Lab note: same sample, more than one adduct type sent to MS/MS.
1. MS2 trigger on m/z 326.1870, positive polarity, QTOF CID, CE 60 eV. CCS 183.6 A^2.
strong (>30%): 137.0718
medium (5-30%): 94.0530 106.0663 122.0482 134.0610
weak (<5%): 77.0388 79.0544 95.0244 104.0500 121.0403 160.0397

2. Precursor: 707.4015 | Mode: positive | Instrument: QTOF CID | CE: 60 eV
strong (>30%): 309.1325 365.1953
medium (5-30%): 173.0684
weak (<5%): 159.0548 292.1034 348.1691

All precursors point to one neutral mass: 342.2063 from 326.1870 as [M+H-NH3]+; 342.2061 from 707.4015 as [2M+Na]+.
1. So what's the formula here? C19H26N4O2
2. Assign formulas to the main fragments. from the [M+H-NH3]+ precursor, 160.0397 C9H6NO2+; 137.0718 C7H9N2O+; 134.0610 C8H8NO+; 106.0663 C7H8N+; 104.0500 C7H6N+
3. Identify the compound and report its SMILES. CC(C)(C)n1nc(C(=O)Nc2cccc(C)c2C(N)=O)cc1C(C)C
